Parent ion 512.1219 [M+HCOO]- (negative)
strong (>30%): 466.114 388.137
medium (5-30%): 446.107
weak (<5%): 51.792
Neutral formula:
C20H20F3N5O3S
Major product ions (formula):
466.114 C20H19F3N5O3S-
Which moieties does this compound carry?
phenol, aniline nitrogen, sulfonamide, benzene ring, pyrimidine, trifluoromethyl
Proposed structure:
CN(c1cccc(CNc2nc(Nc3ccc(O)cc3)ncc2C(F)(F)F)c1)S(C)(=O)=O
MS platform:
Orbitrap ID-X
CE:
NCE 20%
